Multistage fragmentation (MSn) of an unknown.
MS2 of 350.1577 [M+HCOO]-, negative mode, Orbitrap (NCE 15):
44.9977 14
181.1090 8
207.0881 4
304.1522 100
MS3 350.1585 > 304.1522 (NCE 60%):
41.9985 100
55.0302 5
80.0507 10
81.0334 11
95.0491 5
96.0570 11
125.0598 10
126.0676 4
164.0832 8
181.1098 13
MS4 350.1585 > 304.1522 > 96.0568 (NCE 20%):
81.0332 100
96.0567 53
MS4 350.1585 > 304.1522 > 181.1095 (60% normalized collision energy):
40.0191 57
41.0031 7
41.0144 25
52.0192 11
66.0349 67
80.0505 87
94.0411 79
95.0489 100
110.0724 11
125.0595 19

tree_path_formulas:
C14H20N7O4- -(CH2O2)-> C13H18N7O2- -(C9H12N4O2)-> C4H6N3-
C14H20N7O4- -(CH2O2)-> C13H18N7O2- -(C5H5N3O)-> C8H13N4O-
Formula: C13H19N7O2
Smiles: COCc1nc2n(n1)CC(NC(=O)Nc1cnn(C)c1)CC2
